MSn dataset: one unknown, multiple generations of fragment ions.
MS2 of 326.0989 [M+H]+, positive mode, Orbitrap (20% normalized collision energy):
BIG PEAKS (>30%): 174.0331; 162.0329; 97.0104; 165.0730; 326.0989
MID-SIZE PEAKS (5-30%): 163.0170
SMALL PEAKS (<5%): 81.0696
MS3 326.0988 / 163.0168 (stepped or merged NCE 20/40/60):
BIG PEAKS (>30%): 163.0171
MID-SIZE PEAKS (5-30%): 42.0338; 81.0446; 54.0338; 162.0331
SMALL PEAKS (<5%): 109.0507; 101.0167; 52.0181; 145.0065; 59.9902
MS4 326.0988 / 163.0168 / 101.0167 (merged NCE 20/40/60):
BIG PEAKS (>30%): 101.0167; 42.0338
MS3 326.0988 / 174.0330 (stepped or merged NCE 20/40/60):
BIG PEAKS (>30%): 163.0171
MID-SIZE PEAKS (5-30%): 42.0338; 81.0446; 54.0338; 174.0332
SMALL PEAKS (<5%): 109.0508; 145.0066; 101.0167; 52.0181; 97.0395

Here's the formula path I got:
C14H20N3O2S2+, minus C9H12S gives C5H8N3O2S+
{"formula": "C14H19N3O2S2", "smiles": "Cn1cnc(S(=O)(=O)NCC2(c3cccs3)CCCC2)c1"}
